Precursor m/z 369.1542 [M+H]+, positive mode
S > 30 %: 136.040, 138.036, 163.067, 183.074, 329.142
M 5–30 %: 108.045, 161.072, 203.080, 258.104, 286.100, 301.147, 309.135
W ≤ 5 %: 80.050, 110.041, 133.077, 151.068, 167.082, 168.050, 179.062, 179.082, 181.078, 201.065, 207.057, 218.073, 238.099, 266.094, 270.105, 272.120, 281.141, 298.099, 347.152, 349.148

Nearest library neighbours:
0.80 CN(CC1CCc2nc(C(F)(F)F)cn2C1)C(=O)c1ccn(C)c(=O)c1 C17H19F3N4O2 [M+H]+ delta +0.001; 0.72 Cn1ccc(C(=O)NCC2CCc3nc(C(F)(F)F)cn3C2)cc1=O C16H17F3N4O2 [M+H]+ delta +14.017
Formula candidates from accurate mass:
C17H19F3N4O2 (+2.5 ppm), C13H24F4O7 (+3.0 ppm), C19H20N4O4 (-4.2 ppm), C12H25F4N2O4P (-5.1 ppm), C16H21FN4O5 (-7.3 ppm); 88 CHNOPSFCl formulas within 10 ppm
Deduce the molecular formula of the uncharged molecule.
C17H19F3N4O2
Losses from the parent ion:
FH (hydrogen fluoride) to 349.148
Structure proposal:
Cc1cc(C(=O)N(C)CC2CCc3nc(C(F)(F)F)cn3C2)cc(O)n1
MS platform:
Bruker timsTOF Pro 2
Which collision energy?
40 eV
Collision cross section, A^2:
176.1
